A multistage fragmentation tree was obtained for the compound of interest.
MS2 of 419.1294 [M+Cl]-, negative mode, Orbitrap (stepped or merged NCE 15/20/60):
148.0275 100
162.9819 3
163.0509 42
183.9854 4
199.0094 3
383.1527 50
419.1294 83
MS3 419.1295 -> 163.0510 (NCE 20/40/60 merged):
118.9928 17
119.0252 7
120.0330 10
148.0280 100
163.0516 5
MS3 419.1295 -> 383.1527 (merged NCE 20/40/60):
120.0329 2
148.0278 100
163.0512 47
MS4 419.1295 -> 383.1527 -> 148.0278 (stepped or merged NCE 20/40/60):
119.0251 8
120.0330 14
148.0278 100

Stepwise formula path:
C20H21ClFN4O3- -(C12H14ClFN2O)-> C8H7N2O2-
C20H21ClFN4O3- -(ClH)-> C20H20FN4O3- -(C13H16FN2O)-> C7H4N2O2-
1. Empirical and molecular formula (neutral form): C20H21FN4O3
2. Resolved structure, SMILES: Cn1c(=O)oc2cc(NC(=O)NCC3CCN(c4ccc(F)cc4)C3)ccc21
3. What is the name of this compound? 1-{[1-(4-fluorophenyl)pyrrolidin-3-yl]methyl}-3-(3-methyl-2-oxo-2,3-dihydro-1,3-benzoxazol-6-yl)urea
